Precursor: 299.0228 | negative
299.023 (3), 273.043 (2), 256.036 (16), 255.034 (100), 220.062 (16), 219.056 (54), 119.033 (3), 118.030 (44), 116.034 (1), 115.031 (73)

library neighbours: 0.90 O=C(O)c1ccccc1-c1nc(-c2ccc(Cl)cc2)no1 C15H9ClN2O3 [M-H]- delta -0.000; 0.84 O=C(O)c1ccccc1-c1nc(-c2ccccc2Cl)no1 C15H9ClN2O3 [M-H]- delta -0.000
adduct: [M-H]-
formula: C15H9ClN2O3
smiles: c1(-c2nc(-c3cccc(Cl)c3)no2)ccccc1C(=O)O
instrument: Bruker timsTOF Pro 2
collision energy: 20/40/60 eV combined
ccs: 172.7
